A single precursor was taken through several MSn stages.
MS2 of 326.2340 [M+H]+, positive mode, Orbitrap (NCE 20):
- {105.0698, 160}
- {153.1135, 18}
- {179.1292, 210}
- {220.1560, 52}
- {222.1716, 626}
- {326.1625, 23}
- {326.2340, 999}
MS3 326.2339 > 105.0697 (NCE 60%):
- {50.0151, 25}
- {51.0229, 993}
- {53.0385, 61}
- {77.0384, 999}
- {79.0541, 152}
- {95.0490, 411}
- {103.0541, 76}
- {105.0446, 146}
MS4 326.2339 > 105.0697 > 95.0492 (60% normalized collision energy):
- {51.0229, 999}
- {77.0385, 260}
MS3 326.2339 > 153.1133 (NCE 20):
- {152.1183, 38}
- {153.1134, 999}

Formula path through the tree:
C19H28N5+ -(C11H19N5)-> C8H9+
C19H28N5+ -(C12H15N)-> C7H13N4+
Formula	C19H27N5
Smiles	Cc1cc(N(C)C)nc(N2CCN(C(C)c3ccccc3)CC2)n1
Name	N,N,6-trimethyl-2-[4-(1-phenylethyl)piperazin-1-yl]pyrimidin-4-amine
